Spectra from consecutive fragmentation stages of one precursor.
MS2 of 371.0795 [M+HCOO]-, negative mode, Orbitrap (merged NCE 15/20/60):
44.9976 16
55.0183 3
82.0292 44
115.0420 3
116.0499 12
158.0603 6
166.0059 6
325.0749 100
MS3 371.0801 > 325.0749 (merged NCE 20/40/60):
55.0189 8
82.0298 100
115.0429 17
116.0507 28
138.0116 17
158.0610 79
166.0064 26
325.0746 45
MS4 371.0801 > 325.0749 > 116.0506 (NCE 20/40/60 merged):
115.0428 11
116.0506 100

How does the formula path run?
C19H16ClN2O4- -(CH2O2)-> C18H14ClN2O2- -(C10H8ClNO2)-> C8H6N-
Question: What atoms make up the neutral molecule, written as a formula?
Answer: C18H15ClN2O2
Question: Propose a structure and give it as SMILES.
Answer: Cc1onc(-c2ccccc2)c1C(=O)NCc1ccc(Cl)cc1
